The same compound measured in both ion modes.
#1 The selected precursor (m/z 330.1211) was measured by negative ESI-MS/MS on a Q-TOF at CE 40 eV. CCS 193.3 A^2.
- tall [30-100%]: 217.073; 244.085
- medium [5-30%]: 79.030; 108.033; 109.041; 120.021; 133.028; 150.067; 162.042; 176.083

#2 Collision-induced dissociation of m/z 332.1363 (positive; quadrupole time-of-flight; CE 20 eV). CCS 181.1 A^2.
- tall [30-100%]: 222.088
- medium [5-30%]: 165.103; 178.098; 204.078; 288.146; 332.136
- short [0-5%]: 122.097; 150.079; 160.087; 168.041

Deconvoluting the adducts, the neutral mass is 331.1284 from 330.1211 as [M-H]-; 331.1290 from 332.1363 as [M+H]+.
FORMULA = C15H17N5O4
FRAGMENTS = from the [M-H]- precursor, 244.085 C11H10N5O2-, 176.083 C9H10N3O-, 150.067 C7H8N3O-, 120.021 C5H2N3O-, 109.041 C5H5N2O-
SMILES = CC(C)C(NC(=O)c1cnc(C(=O)O)cn1)c1nc(C2CC2)no1
